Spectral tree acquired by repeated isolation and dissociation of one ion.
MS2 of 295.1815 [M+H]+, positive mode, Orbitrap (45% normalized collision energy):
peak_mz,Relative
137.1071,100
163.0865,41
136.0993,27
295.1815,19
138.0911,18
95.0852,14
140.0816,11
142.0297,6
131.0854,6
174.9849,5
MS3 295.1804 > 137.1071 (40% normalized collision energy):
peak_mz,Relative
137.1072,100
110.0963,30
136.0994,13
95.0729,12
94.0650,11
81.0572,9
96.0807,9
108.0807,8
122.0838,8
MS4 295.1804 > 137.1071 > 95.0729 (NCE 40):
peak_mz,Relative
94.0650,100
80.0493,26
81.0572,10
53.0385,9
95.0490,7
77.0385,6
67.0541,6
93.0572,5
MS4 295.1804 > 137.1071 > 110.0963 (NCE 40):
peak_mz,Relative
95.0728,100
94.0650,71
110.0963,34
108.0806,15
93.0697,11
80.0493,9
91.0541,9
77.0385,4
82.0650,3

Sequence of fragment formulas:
C19H23N2O+ -(C11H10O)-> C8H13N2+ -(C2H4N)-> C6H9N+
C19H23N2O+ -(C11H10O)-> C8H13N2+ -(CHN)-> C7H12N+
- Neutral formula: C19H22N2O
- Structure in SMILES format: N(C(=O)C1CC1c1ccccc1C)c1c(C)cc(C)nc1C
- Compound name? rac-(1R,2R)-2-(2-methylphenyl)-N-(2,4,6-trimethylpyridin-3-yl)cyclopropane-1-carboxamide
